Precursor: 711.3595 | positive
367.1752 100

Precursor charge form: [2M+Na]+. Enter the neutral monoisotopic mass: 344.1848. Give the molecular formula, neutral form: C18H24N4O3. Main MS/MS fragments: 367.1752 C18H24N4NaO3+. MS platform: Bruker timsTOF Pro 2. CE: 40 eV. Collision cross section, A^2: 260.9.
